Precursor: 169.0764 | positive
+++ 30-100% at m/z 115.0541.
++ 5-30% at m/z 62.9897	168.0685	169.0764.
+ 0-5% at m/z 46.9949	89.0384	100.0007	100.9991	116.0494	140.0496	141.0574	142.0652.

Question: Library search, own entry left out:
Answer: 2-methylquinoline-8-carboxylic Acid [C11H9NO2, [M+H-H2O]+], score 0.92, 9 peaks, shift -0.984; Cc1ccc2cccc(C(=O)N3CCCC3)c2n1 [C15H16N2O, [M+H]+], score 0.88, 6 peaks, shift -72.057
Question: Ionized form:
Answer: [M+H]+
Question: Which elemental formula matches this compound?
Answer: C11H8N2
Question: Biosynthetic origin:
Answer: Alkaloids > Tryptophan alkaloids > Carboline alkaloids
Question: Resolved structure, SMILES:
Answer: c1ccc2c(c1)[nH]c1cnccc12
Question: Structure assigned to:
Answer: 9H-Pyrido[3,4-B]indole
Question: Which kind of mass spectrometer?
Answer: Orbitrap ID-X
Question: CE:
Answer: 75% (normalized)
